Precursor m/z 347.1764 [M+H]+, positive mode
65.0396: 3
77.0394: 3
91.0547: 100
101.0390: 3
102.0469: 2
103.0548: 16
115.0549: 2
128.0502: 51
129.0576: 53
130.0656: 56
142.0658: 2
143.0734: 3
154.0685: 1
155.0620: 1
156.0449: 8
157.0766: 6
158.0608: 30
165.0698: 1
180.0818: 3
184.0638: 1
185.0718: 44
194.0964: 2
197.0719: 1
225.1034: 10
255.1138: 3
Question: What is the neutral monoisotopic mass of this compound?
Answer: 346.1681
Question: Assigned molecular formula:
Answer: C22H22N2O2
Question: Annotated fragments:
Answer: 130.0656 C9H8N+; 129.0576 C9H7N+; 91.0547 C7H7+
Question: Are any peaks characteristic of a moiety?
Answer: 91.0547 = benzyl/tropylium, 77.0394 = phenyl
Question: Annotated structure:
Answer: O=C(c1cncc2ccccc12)N1CCC(COCc2ccccc2)C1
Question: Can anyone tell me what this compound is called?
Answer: 4-{3-[(benzyloxy)methyl]pyrrolidine-1-carbonyl}isoquinoline
Question: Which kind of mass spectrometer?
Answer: Bruker timsTOF Pro 2
Question: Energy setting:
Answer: 60 eV
Question: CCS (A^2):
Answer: 180.1
